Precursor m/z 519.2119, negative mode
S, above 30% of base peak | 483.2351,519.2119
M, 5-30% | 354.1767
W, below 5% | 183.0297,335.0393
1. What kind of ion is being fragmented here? [M+Cl]-
2. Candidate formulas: C17H35ClF2N10S (+0.3 ppm), C24H32N6O5 (-1.9 ppm), C17H37F4N4O5P (-2.6 ppm); 101 CHNOPSFCl formulas within 5 ppm
3. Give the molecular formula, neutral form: C24H32N6O5
4. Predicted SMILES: O=C1NCC(=O)NC(C)C(=O)NC(Cc2c[nH]c3ccccc23)C(=O)NC(C)C(=O)NC1C(C)C
5. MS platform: Orbitrap ID-X
6. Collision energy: 20% (normalized)
